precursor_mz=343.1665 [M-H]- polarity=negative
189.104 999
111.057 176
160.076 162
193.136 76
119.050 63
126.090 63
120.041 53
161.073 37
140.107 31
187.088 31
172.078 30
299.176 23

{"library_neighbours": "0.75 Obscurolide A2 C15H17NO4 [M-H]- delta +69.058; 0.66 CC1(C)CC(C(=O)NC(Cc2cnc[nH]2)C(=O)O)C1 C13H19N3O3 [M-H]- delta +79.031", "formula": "C19H24N2O4", "fragments": "189.104 C11H13N2O-; 160.076 C10H10NO-; 111.057 C5H7N2O-", "rdbe": "9", "smiles": "O=C(O)c1cccc(C(=O)NC2CCN(C(=O)C3CCCCC3)C2)c1", "name": "3-[(1-cyclohexanecarbonylpyrrolidin-3-yl)carbamoyl]benzoic acid", "instrument": "Bruker timsTOF Pro 2", "collision_energy": "40 eV", "ccs": "198.9"}
